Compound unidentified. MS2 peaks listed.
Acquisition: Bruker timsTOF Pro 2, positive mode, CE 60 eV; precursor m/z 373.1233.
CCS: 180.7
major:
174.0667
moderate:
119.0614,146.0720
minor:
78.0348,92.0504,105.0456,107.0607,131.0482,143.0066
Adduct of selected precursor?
[M+H]+
Neutral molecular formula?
C19H18ClFN4O
What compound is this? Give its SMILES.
Cc1cc(C)n2ncc(C(=O)N(Cc3c(F)cccc3Cl)C3CC3)c2n1
Identity:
N-[(2-chloro-6-fluorophenyl)methyl]-N-cyclopropyl-5,7-dimethylpyrazolo[1,5-a]pyrimidine-3-carboxamide
